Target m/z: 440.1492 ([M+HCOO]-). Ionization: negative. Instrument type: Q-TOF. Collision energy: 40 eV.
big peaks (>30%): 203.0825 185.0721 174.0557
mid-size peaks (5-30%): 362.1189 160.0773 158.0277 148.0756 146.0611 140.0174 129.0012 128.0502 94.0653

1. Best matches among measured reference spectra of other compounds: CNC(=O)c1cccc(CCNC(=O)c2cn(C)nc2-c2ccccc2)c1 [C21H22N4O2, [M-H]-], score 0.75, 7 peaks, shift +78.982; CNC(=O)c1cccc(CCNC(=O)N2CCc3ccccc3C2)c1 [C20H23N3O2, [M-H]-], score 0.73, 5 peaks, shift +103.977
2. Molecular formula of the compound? C18H25N3O5S
3. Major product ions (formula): 203.0825 C11H11N2O2-, 185.0721 C11H9N2O-, 160.0773 C10H10NO-, 158.0277 C6H8NO2S-, 146.0611 C9H8NO-
4. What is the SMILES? CNC(=O)c1cccc(CCNC(=O)N2CC3C(OC)CS(=O)(=O)C3C2)c1
